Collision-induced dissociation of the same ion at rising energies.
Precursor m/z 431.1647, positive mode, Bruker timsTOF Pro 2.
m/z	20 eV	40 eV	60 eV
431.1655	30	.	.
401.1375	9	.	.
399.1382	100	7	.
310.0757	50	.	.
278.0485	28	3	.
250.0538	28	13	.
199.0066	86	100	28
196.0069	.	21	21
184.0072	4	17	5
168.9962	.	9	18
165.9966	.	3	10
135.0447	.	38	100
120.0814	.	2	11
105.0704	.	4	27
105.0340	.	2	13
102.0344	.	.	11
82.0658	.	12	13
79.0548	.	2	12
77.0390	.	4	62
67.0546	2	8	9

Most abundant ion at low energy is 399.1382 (C21H23N2O4S+); at high energy it is 135.0447 (C8H7O2+).
Question: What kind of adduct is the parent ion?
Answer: [M+H]+
Question: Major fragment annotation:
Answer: 399.1382 C21H23N2O4S+; 310.0757 C14H16NO5S+; 278.0485 C13H12NO4S+; 250.0538 C12H12NO3S+; 199.0066 C8H7O4S+; 196.0069 C8H6NO3S+; 184.0072 C7H6NO3S+; 168.9962 C7H5O3S+
Question: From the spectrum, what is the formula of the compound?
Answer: C22H26N2O5S
Question: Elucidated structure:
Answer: c1(NC(=O)C2CCN(S(=O)(=O)c3ccccc3C(=O)OC)CC2)cc(C)ccc1C
Question: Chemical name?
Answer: methyl 2-({4-[(2,5-dimethylphenyl)carbamoyl]piperidin-1-yl}sulfonyl)benzoate
